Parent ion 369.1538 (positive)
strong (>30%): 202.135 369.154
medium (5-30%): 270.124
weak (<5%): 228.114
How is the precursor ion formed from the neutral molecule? [M+H]+. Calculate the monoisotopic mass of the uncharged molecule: 368.1460. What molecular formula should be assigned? C17H19F3N4O2. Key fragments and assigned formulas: 270.124 C15H16N3O2+. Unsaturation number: 9. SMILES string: O=C(CC(=O)N1CCC(c2nc3ccccc3[nH]2)CC1)NCC(F)(F)F. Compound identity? 3-[4-(1H-1,3-benzodiazol-2-yl)piperidin-1-yl]-3-oxo-N-(2,2,2-trifluoroethyl)propanamide. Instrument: Bruker timsTOF Pro 2. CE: 20 eV. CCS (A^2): 180.0.
